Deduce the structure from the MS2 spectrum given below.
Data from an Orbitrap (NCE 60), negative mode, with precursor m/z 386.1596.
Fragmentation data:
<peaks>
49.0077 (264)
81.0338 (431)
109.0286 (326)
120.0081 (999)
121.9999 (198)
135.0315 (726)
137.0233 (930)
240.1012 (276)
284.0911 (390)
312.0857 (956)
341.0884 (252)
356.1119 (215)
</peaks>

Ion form [M-H]-; neutral M computed as 386.1596 + 1.0073 = 387.1669.
5 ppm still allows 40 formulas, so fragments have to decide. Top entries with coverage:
C14H22FN7O5 +0.6 ppm, 92%
C19H27F2NO3S -2.8 ppm, 95%
C21H25NO6 -3.4 ppm, 100%
C21H25NO6 is favoured by the fragmentation data (-3.4 ppm; RDBE 10).
Main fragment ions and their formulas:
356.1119 C19H18NO6-, loss of C2H6
312.0857 C17H14NO5-, loss of C4H10O
284.0911 C16H14NO4-, loss of C5H10O2
240.1012 C15H14NO2-, loss of C6H10O4
135.0315 C7H5NO2-, loss of C14H19O4
81.0338 C5H5O-, loss of C16H19NO5
Here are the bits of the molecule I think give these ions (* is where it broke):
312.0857 *C(=O)c1ccc(NC(=O)c2cc(OC)c(OC)c(OC)c2)cc1
284.0911 *c1ccc(NC(=O)c2cc(OC)c(OC)c(OC)c2)cc1
135.0315 *Nc1ccc(C(=O)O*)cc1
Taken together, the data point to Isobutyl 4-(3,4,5-trimethoxybenzamido)benzoate (C21H25NO6; c1cc(C(=O)OCC(C)C)ccc1NC(=O)c1cc(OC)c(OC)c(OC)c1).
